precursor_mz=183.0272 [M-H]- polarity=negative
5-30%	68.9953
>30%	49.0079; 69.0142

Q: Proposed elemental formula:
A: C6H7F3O3
Q: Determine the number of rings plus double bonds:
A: 2
Q: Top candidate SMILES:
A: C1CC(C(=O)O)C(C(F)(F)F)O1
Q: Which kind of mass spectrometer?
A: Orbitrap ID-X
Q: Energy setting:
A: 60% (normalized)
